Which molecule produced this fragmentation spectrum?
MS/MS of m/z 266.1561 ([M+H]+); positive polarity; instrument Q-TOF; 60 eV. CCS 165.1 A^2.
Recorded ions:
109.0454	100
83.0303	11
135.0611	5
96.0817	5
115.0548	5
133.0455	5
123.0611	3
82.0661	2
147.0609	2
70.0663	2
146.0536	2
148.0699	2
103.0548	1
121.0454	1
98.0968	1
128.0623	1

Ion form [M+H]+; neutral M computed as 266.1561 - 1.0073 = 265.1488.
Got 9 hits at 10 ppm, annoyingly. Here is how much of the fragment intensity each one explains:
C8H20FN7S +1.2 ppm, 5%
C15H20FNO2 +3.8 ppm, 84%
C15H23NOS -4.6 ppm, 5%
C18H19NO +8.1 ppm, 5%
C8H17F2N7O +9.7 ppm, 14%
C15H20FNO2 was retained as the molecular formula: +3.8 ppm, RDBE 6, best fragment agreement.
Fragment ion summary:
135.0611 C9H8F+, loss of C6H13NO2
133.0455 C9H6F+, loss of C6H15NO2
109.0454 C7H6F+, loss of C8H15NO2; fluorobenzyl
96.0817 C6H10N+, loss of C9H11FO2
Cleavage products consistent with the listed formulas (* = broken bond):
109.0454 *Cc1ccc(F)cc1
Here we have 3-{4-[(4-fluorophenyl)methyl]piperidin-1-yl}propanoic acid, C15H20FNO2, whose SMILES is O=C(O)CCN1CCC(Cc2ccc(F)cc2)CC1.
